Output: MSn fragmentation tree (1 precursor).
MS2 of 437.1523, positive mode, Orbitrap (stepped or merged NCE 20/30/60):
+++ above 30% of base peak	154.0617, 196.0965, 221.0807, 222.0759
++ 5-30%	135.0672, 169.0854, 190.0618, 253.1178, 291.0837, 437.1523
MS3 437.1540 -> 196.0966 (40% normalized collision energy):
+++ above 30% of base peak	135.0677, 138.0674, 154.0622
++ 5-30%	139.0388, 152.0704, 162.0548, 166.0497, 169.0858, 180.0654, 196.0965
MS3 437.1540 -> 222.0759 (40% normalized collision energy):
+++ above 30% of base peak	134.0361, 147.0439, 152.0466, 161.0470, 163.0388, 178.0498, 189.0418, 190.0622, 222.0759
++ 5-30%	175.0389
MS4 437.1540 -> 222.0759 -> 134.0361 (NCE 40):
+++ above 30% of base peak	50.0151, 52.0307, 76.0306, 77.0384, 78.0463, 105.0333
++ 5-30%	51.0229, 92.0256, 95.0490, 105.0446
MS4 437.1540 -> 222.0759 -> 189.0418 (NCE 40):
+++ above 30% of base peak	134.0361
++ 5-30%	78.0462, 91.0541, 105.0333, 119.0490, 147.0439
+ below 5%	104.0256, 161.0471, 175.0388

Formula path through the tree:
C18H24F3N2O7+ -(C8H10F3NO4)-> C10H14NO3+
C18H24F3N2O7+ -(C7H12F3NO3)-> C11H12NO4+ -(C3H6NO2)-> C8H6O2+
C18H24F3N2O7+ -(C7H12F3NO3)-> C11H12NO4+ -(CH5O)-> C10H7NO3+
Ionized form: [M+H]+
Identify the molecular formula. C18H23F3N2O7
Elucidated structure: CCOC(=O)C1C(c2cc(OC)c(OC)c(OC)c2)NC(=O)N(C)C1(O)C(F)(F)F
